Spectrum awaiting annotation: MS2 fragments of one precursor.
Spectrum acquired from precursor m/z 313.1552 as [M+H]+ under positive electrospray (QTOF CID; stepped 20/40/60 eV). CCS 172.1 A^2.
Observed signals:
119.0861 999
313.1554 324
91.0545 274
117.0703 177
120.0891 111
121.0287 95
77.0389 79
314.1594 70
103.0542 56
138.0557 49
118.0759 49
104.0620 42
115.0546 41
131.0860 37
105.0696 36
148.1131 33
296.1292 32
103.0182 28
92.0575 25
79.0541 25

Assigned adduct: [M+H]+. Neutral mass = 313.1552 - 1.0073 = 312.1479 Da.
At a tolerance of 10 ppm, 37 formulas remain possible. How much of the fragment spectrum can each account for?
C18H20N2O3 +1.7 ppm, 87%
C12H21N6O2P +5.0 ppm, 88%
C11H17FN8O2 +6.6 ppm, 88%
Equal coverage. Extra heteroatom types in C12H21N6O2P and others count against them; C18H20N2O3 stands (+1.7 ppm, RDBE 10).
Peak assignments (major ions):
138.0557 C7H8NO2+, loss of C11H13NO
121.0287 C7H5O2+, loss of C11H16N2O
119.0861 C9H11+, loss of C9H10N2O3
117.0703 C9H9+, loss of C9H12N2O3
115.0546 C9H7+, loss of C9H14N2O3
104.0620 C8H8+, loss of C10H13N2O3
103.0542 C8H7+, loss of C10H14N2O3
91.0545 C7H7+, loss of C11H14N2O3; benzyl/tropylium
77.0389 C6H5+, loss of C12H16N2O3; phenyl
Q: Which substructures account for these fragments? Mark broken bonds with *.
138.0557 *Oc1ccc(C(N)=O)cc1
121.0287 *Oc1ccc(C(*)=O)cc1
119.0861 *CCc1ccccc1C
117.0703 *CCc1ccccc1C
Our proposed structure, Cc1ccccc1CCNC(=O)COc1ccc(C(N)=O)cc1, matches the formula C18H20N2O3.
